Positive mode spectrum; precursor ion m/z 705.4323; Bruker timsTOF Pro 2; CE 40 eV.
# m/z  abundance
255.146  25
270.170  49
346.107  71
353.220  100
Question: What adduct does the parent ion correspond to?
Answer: [2M+H]+
Question: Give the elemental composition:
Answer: C18H24N8
Question: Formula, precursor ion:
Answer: C36H49N16+
Question: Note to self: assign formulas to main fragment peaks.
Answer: 353.220 C18H25N8+; 270.170 C15H20N5+; 255.146 C14H17N5+
Question: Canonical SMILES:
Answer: CC1CN(Cc2cnnn2C)c2ccccc2N(Cc2cnnn2C)C1
